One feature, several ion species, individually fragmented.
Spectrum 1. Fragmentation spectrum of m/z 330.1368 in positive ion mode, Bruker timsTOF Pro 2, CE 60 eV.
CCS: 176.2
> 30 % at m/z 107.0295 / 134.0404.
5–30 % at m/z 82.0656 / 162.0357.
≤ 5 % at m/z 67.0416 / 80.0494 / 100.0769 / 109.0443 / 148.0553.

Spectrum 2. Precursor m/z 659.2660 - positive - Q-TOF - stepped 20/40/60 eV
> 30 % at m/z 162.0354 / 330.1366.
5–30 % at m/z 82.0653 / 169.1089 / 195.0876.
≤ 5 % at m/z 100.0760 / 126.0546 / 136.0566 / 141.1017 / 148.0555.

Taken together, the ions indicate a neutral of 329.1295 from 330.1368 as [M+H]+; 329.1294 from 659.2660 as [2M+H]+.
Formula	C16H16FN5O2
Fragments	from the [2M+H]+ precursor, 330.1366 C16H17FN5O2+, 195.0876 C8H11N4O2+, 169.1089 C7H13N4O+, 162.0354 C9H5FNO+, 82.0653 C5H8N+
Smiles	O=C(c1cc2c(F)cccc2[nH]1)N1CCC(O)(Cn2ccnn2)C1
